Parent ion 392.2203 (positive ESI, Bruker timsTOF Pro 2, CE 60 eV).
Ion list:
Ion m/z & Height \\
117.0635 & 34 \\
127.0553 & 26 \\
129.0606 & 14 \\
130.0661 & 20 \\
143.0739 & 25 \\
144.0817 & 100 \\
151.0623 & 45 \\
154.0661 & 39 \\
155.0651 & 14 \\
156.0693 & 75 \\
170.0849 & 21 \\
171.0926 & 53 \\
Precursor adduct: [M+H]+
MONOISOTOPIC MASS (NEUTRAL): 391.2121
Deduce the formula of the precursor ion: C21H26N7O+
Which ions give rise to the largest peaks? 171.0926 C11H11N2+; 170.0849 C11H10N2+; 156.0693 C10H8N2+; 154.0661 C11H8N+; 151.0623 C6H7N4O+; 130.0661 C9H8N+
Fragment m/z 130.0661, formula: C9H8N+
Which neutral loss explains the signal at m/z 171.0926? C10H15N5O
Which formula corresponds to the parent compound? C21H25N7O
Equivalents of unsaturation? 13
What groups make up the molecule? amide, aniline nitrogen, benzene ring, pyrazole
Which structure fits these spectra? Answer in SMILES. CC1(C)Cc2c(cnn2-c2ccccc2)CN(C(=O)c2nc3n(n2)CCCN3)C1
